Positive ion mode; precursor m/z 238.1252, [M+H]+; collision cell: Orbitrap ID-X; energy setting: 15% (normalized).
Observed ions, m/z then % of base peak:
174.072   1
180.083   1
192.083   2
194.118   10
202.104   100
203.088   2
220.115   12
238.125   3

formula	C11H16BNO4
precursor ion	C11H17BNO4+
class	Phenol ethers
smiles	NCC1OB(O)c2c(OCCCO)cccc21
name	Epetraborole
